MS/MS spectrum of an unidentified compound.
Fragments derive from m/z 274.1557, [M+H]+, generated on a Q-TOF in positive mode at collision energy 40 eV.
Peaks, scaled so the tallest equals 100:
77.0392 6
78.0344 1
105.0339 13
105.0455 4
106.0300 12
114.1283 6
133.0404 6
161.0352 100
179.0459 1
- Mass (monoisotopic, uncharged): 273.1477
- Ion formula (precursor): C15H20N3O2+
- Major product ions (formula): 161.0352 C8H5N2O2+; 133.0404 C7H5N2O+; 114.1283 C7H16N+; 105.0339 C7H5O+; 77.0392 C6H5+
- Assignment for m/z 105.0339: C7H5O+
- Identify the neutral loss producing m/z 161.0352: C7H15N
- Deduce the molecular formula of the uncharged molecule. C15H19N3O2
- How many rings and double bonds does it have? 8
- Which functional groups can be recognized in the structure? amide, piperidine, furan, pyrazole
- Structure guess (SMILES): CC1CC(C)CN(C(=O)c2cc(-c3ccco3)[nH]n2)C1
